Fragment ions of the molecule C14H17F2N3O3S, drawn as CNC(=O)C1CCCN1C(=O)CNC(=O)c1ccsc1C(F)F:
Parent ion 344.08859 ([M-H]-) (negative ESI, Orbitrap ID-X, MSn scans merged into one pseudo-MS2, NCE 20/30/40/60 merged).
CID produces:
344.08833 62 "C14H16F2N3O3S-"
304.07613 27 "C14H14N3O3S-"
286.06553 9 "C14H12N3O2S-"
229.04388 9
215.99347 35 "C8H4F2NO2S-"
190.01411 9 "C7H6F2NOS-"
175.98112 12 "C8H2NO2S-"
170.00813 9 "C7H5FNOS-"
167.99238 36 "C7H3FNOS-"
167.08244 9 "C8H11N2O2-"
153.06687 100 "C7H9N2O2-"
150.00178 85 "C7H4NOS-"
132.99282 15 "C5H3F2S-"
127.08758 19 "C6H11N2O-"
114.05592 12
112.98651 56 "C5H2FS-"
92.98036 12 "C5HS-"
66.99888 15
49.00822 10 "C4H-"
41.99828 13 "CNO-"
